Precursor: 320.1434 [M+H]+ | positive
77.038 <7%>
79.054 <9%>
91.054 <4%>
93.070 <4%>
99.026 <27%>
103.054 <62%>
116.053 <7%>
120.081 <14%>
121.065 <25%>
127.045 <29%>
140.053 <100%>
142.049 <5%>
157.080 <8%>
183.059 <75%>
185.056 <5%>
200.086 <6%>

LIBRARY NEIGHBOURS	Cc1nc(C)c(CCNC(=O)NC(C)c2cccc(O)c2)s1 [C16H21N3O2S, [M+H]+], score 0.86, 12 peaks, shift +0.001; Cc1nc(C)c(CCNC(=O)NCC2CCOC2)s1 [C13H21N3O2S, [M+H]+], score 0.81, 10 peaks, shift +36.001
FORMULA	C16H21N3O2S
FRAGMENTS	183.059 C8H11N2OS+, 140.053 C7H10NS+, 103.054 C8H7+
RDBE	8
SMILES	Cc1nc(C)c(CCNC(=O)NC(CO)c2ccccc2)s1
INSTRUMENT	Bruker timsTOF Pro 2
COLLISION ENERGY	40 eV
CCS	166.0
